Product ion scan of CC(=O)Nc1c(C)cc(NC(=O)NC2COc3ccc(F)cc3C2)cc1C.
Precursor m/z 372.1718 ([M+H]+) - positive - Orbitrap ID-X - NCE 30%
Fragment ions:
- below 5%: 123.0604, 135.0918, 179.1180, 372.1715
- 5-30%: 205.0972
- above 30% of base peak: 151.0553, 168.0820
